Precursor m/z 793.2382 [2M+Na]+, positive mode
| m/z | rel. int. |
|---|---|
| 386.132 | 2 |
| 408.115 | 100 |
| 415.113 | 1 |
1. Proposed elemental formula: C17H18F3N3O4
2. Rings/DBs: 9
3. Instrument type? Bruker timsTOF Pro 2
4. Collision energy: 40 eV
5. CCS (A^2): 256.1
